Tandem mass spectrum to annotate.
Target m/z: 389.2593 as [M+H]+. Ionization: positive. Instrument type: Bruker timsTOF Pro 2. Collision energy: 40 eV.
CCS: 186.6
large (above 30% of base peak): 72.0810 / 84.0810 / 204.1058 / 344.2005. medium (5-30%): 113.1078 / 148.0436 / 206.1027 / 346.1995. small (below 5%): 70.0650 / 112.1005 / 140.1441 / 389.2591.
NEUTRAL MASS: 388.2508
PRECURSOR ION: C18H37N4O3S+
FRAGMENTS: 344.2005 C16H30N3O3S+, 204.1058 C9H18NO2S+, 72.0810 C4H10N+
NEUTRAL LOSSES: C2H7N (dimethylamine or ethylamine) to 344.2005
DIAGNOSTIC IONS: 84.0810 = tetrahydropyridinium (piperidine type)
FORMULA: C18H36N4O3S
RDBE: 3
GROUPS: amide, tertiary amine, sulfonamide, piperidine, piperazine
SMILES: CCCCS(=O)(=O)N1CCCCC1C(=O)N1CCN(CCN(C)C)CC1
